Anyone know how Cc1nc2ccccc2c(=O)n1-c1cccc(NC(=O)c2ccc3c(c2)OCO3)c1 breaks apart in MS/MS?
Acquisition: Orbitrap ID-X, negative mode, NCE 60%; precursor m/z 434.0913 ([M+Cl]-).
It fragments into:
abundant [30-100%]:
93.0339 [C6H5O-], 121.0288, 159.0557 [C9H7N2O-], 250.0972, 276.0764
less abundant [5-30%]:
41.9979 [CNO-], 91.0181, 157.0397, 370.1172, 398.1133 [C23H16N3O4-]
